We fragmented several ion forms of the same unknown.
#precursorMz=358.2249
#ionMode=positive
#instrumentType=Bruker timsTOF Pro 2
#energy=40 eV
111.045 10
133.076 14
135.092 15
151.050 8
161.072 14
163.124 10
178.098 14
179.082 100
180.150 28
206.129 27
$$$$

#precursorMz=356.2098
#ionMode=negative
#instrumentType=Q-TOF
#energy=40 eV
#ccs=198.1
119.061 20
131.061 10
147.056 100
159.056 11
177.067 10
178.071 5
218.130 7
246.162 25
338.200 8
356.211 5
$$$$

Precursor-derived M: 357.2176 from 358.2249 as [M+H]+; 357.2171 from 356.2098 as [M-H]-.
Formula: C19H27N5O2
Fragments: from the [M-H]- precursor, 246.162 C14H20N3O-; 159.056 C9H7N2O-; 147.056 C8H7N2O-; 131.061 C8H7N2-; 119.061 C7H7N2-
Smiles: CCn1nccc1C1CCN(C(=O)C2CCCOC2c2ncc[nH]2)CC1
